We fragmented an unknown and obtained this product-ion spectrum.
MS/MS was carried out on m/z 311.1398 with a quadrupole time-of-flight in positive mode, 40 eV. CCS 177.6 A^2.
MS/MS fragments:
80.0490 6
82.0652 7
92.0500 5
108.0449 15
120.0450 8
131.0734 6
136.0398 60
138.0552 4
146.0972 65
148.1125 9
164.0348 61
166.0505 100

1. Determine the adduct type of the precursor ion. [M+H]+
2. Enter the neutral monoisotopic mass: 310.1317
3. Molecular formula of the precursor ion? C18H19N2O3+
4. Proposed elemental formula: C18H18N2O3
5. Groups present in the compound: carboxylic acid, amide, benzene ring, pyridine
6. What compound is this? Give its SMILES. Cc1ncc(C(=O)O)cc1C(=O)N1Cc2ccccc2C(C)C1
